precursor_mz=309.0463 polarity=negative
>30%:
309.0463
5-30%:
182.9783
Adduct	[M-H]-
Formula	C14H15ClN2O2S
Smiles	c1(Cl)ccc2nc(NC(=O)CCC3CCCO3)sc2c1
Instrument	Orbitrap ID-X
Collision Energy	NCE 20
